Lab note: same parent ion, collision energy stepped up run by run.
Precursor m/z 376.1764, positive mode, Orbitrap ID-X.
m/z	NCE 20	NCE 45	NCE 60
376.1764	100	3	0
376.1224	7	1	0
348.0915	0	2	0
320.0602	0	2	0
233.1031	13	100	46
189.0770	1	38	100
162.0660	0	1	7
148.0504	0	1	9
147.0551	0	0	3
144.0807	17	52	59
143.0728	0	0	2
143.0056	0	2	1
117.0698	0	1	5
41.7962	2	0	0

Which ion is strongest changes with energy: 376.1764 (C21H22N5O2+) at the low end, 189.0770 (C9H9N4O+) at the high end.
1. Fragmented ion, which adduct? [M+H]+
2. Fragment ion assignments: 233.1031 C11H13N4O2+, 189.0770 C9H9N4O+, 144.0807 C10H10N+
3. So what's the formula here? C21H21N5O2
4. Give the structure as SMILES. O=c1c2cnc(N3CCOCC3)nc2ccn1CCc1c[nH]c2ccccc12
